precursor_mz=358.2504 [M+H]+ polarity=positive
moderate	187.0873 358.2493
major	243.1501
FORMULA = C21H31N3O2
PRECURSOR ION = C21H32N3O2+
FRAGMENTS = 243.1501 C15H19N2O+; 187.0873 C11H11N2O+
SMILES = COc1cccc(-c2nn(C(C)(C)C)cc2CN2CC(C)C(CO)C2)c1
INSTRUMENT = Bruker timsTOF Pro 2
COLLISION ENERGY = 20 eV
CCS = 190.5
